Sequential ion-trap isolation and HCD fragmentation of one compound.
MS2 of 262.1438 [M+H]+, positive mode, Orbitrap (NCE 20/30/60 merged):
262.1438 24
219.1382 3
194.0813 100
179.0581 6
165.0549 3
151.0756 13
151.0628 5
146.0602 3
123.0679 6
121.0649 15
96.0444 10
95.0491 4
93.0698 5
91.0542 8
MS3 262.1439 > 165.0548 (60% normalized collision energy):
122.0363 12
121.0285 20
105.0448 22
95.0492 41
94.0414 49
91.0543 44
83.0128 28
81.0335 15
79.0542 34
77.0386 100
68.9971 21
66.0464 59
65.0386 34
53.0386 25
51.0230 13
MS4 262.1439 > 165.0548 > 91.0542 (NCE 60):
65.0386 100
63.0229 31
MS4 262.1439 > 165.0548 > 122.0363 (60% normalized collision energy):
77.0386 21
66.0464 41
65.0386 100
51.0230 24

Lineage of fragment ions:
C15H20NO3+ -(C6H11N)-> C9H9O3+ -(C2H2O3)-> C7H7+
C15H20NO3+ -(C6H11N)-> C9H9O3+ -(C2H3O)-> C7H6O2+
{"formula": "C15H19NO3", "smiles": "COc1c(C)c(OCC=C(C)C)cc2c1CNC2=O", "name": "Zinnimidine"}
